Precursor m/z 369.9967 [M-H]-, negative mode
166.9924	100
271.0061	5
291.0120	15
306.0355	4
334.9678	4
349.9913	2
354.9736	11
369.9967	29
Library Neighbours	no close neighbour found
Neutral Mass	371.0051
Formula	C13H7F6NO3S
Fragments	354.9736 C12H3F6NO3S-, 334.9678 C12H2F5NO3S-
Neutral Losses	CH3 (a methyl radical) to 354.9736
Class	Sulfanilides
Smiles	COc1ccc(NS(=O)(=O)c2c(F)c(F)c(F)c(F)c2F)cc1F
Name	Batabulin
Instrument	Orbitrap ID-X
Collision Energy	merged NCE 20/30/60
